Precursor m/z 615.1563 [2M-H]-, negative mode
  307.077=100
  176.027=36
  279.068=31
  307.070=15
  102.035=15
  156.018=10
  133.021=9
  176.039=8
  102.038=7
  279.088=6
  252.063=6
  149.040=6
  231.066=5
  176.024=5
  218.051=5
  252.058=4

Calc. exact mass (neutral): 308.0822
Based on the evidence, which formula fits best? C15H9FN6O
Present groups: amide; nitrile; benzene ring; aryl fluoride
Enter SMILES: N#Cc1ccc(C(=O)Nc2cc(-n3cnnn3)ccc2F)cc1
Identity: 4-cyano-N-[2-fluoro-5-(1H-1,2,3,4-tetrazol-1-yl)phenyl]benzamide
Instrument: Bruker timsTOF Pro 2
Which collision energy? stepped 20/40/60 eV
Collision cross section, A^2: 234.3
